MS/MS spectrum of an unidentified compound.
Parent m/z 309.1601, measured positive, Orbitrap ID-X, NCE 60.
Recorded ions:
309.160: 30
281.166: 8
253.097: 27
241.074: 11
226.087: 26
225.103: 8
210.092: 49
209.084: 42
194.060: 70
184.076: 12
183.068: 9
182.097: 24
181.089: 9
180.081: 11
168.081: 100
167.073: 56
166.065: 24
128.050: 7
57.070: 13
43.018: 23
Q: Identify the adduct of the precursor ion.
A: [M+H]+
Q: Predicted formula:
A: C19H20N2O2
Q: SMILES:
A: CCCCNC(=O)c1cc(-c2ccc(C)o2)nc2ccccc12
Q: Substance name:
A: N-butyl-2-(5-methylfuran-2-yl)quinoline-4-carboxamide
